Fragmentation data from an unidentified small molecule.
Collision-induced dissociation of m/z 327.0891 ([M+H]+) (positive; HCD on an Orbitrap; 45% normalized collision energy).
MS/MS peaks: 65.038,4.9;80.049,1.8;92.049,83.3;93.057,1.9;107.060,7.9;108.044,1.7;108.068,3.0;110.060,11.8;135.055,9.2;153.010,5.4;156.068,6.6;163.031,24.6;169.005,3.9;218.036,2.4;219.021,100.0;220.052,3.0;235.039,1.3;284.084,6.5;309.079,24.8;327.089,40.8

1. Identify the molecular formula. C18H15ClN2O2
2. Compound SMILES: c1cc(-c2ccc(C)c(Cl)c2)oc1C(=O)NCc1cccnc1
